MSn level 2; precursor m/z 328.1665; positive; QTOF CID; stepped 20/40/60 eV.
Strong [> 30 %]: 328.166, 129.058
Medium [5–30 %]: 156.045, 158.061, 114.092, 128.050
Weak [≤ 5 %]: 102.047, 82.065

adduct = [M+H]+
formula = C18H21N3O3
smiles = CNC(=O)C1(COC)CCCN1C(=O)c1ccc2ncccc2c1
